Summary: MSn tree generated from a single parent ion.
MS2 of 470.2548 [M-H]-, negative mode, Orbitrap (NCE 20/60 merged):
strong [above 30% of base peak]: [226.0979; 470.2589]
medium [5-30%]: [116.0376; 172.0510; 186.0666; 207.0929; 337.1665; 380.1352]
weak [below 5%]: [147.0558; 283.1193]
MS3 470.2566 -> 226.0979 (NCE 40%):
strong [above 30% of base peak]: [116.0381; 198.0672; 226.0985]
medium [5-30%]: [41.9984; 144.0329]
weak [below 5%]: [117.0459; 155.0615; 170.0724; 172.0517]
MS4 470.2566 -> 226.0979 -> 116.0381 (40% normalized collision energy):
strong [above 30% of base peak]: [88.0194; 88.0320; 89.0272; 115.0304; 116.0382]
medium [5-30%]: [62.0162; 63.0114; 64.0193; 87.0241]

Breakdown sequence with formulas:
C28H32N5O2- -(C15H20N2O)-> C13H12N3O- -(C6H8NO)-> C7H4N2-
- Anyone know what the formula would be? C28H33N5O2
- Inferred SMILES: CC1Cc2ccccc2N1C1CCN(C(=O)C2CCCN(C(=O)c3ccc4[nH]ncc4c3)C2)CC1
